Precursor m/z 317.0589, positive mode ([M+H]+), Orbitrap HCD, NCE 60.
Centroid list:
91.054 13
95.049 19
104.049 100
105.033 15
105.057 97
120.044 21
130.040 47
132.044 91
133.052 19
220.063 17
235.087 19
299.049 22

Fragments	132.044 C8H6NO+, 105.057 C7H7N+, 104.049 C7H6N+
Diagnostic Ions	105.033 = benzoyl
Formula	C15H12N2O4S
Name	2-[(1,1-dioxido-1,2-benzisothiazol-3-yl)(methyl)amino]benzoic acid
Smiles	CN(C1=NS(=O)(=O)c2ccccc21)c1ccccc1C(=O)O
